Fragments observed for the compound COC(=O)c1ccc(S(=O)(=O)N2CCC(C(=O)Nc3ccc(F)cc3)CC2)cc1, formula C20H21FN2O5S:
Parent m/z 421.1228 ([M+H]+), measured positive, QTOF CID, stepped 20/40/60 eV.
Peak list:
- medium (5-30%): 163.051 103.018 82.065
- large (30-100%): 310.075 282.080 228.033 199.006 135.045
Ion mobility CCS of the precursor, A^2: 198.0
